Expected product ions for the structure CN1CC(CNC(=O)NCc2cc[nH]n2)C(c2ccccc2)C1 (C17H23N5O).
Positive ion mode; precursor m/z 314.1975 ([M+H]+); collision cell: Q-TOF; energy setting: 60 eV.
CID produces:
30-100%: 131.0861 [C10H11+]	128.0626 [C10H8+]	91.0548 [C7H7+]	81.0454 [C4H5N2+] | 5-30%: 172.1129 [C12H14N+]	158.0960 [C11H12N+]	157.0887 [C11H11N+]	129.0699 [C10H9+]	117.0699 [C9H9+]	116.0630 [C9H8+]	115.0546 [C9H7+]	105.0714 [C8H9+]
